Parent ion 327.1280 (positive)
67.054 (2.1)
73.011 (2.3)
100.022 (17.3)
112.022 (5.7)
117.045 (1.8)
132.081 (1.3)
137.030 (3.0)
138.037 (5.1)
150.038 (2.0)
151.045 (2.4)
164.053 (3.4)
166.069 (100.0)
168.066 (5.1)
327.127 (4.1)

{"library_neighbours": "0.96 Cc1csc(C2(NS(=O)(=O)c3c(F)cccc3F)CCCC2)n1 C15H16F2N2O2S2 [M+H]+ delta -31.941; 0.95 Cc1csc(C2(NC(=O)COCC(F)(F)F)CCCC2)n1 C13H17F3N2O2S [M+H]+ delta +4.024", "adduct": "[M+H]+", "neutral_mass": "326.1201", "formula": "C17H18N4OS", "precursor_ion": "C17H19N4OS+", "fragments": "166.069 C9H12NS+; 164.053 C9H10NS+; 138.037 C7H8NS+; 137.030 C7H7NS+; 112.022 C5H6NS+; 100.022 C4H6NS+", "smiles": "Cc1csc(C2(NC(=O)c3ccc(C#N)c(C)n3)CCCC2)n1", "instrument": "Bruker timsTOF Pro 2", "collision_energy": "stepped 20/40/60 eV", "ccs": "180.2"}
